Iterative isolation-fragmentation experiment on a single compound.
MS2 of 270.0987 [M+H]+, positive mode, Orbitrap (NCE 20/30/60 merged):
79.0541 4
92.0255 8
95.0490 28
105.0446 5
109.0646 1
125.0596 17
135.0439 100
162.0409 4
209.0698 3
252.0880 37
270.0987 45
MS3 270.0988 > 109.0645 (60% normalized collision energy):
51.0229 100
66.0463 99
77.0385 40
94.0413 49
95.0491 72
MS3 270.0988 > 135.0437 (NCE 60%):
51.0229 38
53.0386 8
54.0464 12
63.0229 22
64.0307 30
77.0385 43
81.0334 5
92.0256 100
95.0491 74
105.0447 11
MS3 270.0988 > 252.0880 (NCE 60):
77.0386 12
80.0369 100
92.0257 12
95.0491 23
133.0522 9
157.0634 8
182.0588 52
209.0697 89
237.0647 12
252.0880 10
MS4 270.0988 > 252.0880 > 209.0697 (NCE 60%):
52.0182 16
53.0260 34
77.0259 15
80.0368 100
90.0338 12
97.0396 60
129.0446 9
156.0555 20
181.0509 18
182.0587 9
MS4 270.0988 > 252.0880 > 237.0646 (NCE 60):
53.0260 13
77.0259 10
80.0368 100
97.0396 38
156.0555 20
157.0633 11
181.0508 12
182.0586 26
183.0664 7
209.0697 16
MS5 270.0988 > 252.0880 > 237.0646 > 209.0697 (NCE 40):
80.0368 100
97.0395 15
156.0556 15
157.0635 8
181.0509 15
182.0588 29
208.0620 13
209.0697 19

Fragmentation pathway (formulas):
C13H12N5O2+ -(C6H3N5O)-> C7H9O+
C13H12N5O2+ -(C5H5N5)-> C8H7O2+
C13H12N5O2+ -(H2O)-> C13H10N5O+ -(C2H3O)-> C11H7N5+
C13H12N5O2+ -(H2O)-> C13H10N5O+ -(CH3)-> C12H7N5O+ -(CO)-> C11H7N5+
{"formula": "C13H11N5O2", "smiles": "c1cc(C(=O)Nc2nc3ncccn3n2)ccc1OC"}
